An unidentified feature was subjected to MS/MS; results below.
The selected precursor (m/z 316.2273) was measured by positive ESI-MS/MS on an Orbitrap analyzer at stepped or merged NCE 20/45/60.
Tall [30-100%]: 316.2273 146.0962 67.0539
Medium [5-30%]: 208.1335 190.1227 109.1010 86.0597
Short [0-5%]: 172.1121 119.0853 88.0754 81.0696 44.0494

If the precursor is [M+H]+, then M = 316.2273 - 1.0073 = 315.2200 Da.
Filtering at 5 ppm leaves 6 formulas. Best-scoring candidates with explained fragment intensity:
C20H29NO2 +0.6 ppm, 100%
C13H29N7S -1.6 ppm, 47%
C15H30ClN5 +3.3 ppm, 56%
C20H29NO2 accounts for m/z 86.0597 as C4H8NO+, something the runner-up C15H30ClN5 cannot do.
The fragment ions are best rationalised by C20H29NO2 (delta +0.6 ppm, RDBE 7).
Going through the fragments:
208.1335 C12H18NO2+, loss of C8H12
190.1227 C12H16NO+, loss of C8H14O
146.0962 C10H12N+, loss of C10H18O2
109.1010 C8H13+, loss of C12H17NO2
67.0539 C5H7+, loss of C15H23NO2
How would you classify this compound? Organoheterocyclic compounds / Tetrahydroisoquinolines
Best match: C1CN(CC(O)COCC2CC3CCC2C3)Cc2ccccc21 [C20H29NO2]
